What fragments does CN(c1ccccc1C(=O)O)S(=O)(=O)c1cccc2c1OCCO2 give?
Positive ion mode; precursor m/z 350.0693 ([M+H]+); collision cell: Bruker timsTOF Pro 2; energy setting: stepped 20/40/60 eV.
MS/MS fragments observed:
**>30%** 104.0499 [C7H6N+]; 105.0575 [C7H7N+]; 107.0130 [C6H3O2+]; 134.0604 [C8H8NO+]; 151.0631 [C8H9NO2+]
**5-30%** 133.0523 [C8H7NO+]; 268.0971; 332.0589 [C16H14NO5S+]
